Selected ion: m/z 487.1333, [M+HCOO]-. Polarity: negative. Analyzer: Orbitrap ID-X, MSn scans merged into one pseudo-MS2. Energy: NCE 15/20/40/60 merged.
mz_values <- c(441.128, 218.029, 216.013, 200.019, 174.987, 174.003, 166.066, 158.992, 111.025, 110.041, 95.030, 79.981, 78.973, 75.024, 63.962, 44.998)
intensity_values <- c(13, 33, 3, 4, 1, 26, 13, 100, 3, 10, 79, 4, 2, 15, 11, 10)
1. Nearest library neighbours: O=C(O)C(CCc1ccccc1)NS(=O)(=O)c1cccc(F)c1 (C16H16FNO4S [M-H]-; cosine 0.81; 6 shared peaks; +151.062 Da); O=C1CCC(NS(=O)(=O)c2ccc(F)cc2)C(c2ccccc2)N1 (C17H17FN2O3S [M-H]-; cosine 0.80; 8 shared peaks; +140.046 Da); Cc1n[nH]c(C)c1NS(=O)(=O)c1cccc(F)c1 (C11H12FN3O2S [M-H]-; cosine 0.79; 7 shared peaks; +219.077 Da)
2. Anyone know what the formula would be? C23H23FN2O4S
3. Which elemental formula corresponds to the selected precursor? C24H24FN2O6S-
4. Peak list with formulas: 218.029 C8H9FNO3S-, 174.003 C6H5FNO2S-, 158.992 C6H4FO2S-, 95.030 C6H4F-, 75.024 C6H3-
5. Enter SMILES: c12ccccc1n(CC(O)CN(CCO)S(=O)(=O)c1ccc(F)cc1)c1ccccc21
